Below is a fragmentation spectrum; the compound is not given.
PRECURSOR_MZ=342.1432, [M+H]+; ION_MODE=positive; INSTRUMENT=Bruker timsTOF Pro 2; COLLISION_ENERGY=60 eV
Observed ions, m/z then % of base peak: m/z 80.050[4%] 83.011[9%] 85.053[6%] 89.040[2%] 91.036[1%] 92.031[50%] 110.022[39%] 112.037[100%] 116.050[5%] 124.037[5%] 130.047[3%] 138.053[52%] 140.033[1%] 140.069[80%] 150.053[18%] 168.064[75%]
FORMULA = C16H18F3N3O2
RDBE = 8
SMILES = CN(Cc1cccc(C#N)c1)C(=O)C1COCCN1CC(F)(F)F
